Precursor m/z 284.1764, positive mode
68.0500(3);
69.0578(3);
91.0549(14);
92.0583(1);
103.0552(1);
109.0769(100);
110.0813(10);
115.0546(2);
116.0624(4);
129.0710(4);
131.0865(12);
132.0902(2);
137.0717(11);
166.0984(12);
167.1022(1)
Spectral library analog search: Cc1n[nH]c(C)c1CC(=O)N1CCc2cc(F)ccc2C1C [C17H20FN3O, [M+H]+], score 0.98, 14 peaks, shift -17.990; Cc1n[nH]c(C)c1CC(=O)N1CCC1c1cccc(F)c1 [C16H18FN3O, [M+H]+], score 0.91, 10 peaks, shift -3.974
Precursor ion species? [M+H]+
Neutral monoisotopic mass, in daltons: 283.1685
Top-ranked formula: C17H21N3O
Name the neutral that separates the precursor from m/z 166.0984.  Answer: C9H10
Anything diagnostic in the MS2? 91.0549 = benzyl/tropylium
Tentative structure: Cc1n[nH]c(C)c1CC(=O)N1CCC1Cc1ccccc1
Which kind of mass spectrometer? Bruker timsTOF Pro 2
Collision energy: 40 eV
Collision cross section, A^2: 171.9
